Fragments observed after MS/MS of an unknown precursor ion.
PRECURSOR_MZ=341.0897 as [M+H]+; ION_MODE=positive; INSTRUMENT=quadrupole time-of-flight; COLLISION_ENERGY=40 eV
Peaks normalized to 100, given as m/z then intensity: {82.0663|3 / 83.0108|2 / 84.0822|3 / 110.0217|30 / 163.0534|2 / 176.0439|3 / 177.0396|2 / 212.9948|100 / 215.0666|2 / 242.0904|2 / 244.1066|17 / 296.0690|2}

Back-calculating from [M+H]+, 341.0897 - 1.0073 yields a neutral mass of 340.0824 Da.
Of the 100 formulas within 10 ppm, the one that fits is C11H15F3N4O3S (+2.1 ppm, RDBE 5).
Fragment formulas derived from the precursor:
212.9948 C5H4F3N2O2S+, loss of C6H12N2O
84.0822 C5H10N+, loss of C6H6F3N3O3S
82.0663 C5H8N+, loss of C6H8F3N3O3S
Fragmentation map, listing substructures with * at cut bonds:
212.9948 *S(=O)(=O)c1cnn(CC(F)(F)F)c1
84.0822 *C1CN(*)CC1C
82.0663 *C1CN(*)CC1C
Spectrum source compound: CC1CN(S(=O)(=O)c2cnn(CC(F)(F)F)c2)CC1C(N)=O, C11H15F3N4O3S.
